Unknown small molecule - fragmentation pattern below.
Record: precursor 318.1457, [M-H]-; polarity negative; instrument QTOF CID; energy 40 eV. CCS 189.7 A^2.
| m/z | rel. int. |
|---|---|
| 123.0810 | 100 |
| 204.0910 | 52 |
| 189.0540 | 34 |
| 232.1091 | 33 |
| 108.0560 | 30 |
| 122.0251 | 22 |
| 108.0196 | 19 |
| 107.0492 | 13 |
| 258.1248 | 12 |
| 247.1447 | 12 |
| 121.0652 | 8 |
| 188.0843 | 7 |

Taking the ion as [M-H]-, the neutral mass is 318.1457 + 1.0073 = 319.1530 Da.
formula_candidates=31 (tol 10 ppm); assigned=C16H21N3O4; error=-0.7 ppm; rdbe=8
Can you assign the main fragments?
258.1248 C14H16N3O2-, loss of C2H4O2
232.1091 C12H14N3O2-, loss of C4H6O2
188.0843 C10H10N3O-, loss of C6H10O3
123.0810 C8H11O-, loss of C8H9N3O3
122.0251 C6H4NO2-, loss of C10H16N2O2
121.0652 C8H9O-, loss of C8H11N3O3
108.0560 C5H6N3-, loss of C11H14O4
108.0196 C4H2N3O-, loss of C12H18O3
107.0492 C7H7O-, loss of C9H13N3O3
Proposed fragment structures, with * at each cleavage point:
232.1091 *n1cc(NC(=O)c2cc(C(C)C)oc2C)cn1
123.0810 *c1cc(C(C)C)oc1C
122.0251 *NC(=O)c1cc(*)oc1C
121.0652 *c1cc(C(C)C)oc1C
Taken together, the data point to Cc1oc(C(C)C)cc1C(=O)Nc1cnn(C(C)(C)C(=O)O)c1 (C16H21N3O4).
